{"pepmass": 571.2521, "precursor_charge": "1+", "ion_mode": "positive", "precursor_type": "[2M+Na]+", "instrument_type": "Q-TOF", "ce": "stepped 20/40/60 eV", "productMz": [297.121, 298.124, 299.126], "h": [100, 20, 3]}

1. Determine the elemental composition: C15H18N2O3
2. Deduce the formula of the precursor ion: C30H36N4NaO6+
3. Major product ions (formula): 297.121 C15H18N2NaO3+
